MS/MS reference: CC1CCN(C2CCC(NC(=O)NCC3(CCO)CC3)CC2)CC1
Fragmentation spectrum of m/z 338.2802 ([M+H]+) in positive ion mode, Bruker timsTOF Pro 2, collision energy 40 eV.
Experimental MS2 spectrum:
m/e;RA;Annotation
81.0708;95;C6H9+
98.0971;74;C6H12N+
99.0814;43;C6H11O+
100.1128;258;C6H14N+
141.1030;23;C7H13N2O+
180.1757;56;C12H22N+
197.2023;84;C12H25N2+
223.1812;1000;C13H23N2O+
CCS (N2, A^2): 184.4
